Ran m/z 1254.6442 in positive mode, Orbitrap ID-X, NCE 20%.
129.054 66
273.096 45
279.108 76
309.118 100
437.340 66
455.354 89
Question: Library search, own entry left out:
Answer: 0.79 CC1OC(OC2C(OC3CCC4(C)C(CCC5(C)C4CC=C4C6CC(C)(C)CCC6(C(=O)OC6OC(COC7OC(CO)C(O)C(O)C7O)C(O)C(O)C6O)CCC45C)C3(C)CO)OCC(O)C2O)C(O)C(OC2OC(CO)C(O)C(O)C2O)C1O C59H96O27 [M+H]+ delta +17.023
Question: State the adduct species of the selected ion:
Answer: [M+NH4]+
Question: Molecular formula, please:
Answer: C59H96O27
Question: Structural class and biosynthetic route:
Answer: Terpenoids / Triterpenoids / Oleanane triterpenoids
Question: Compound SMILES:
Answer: C1(O)C(OC2C(CO)OC(OCC3OC(OC(=O)C45CCC(C)(C)CC4C4=CCC6C7(C)CCC(OC8OCC(O)C(OC9OC(CO)C(O)C(O)C9O)C8O)C(C)(CO)C7CCC6(C)C4(C)CC5)C(O)C(O)C3O)C(O)C2O)OC(C)C(O)C1O
Question: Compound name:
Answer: leiyemudanoside B
Question: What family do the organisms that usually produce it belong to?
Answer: Lardizabalaceae
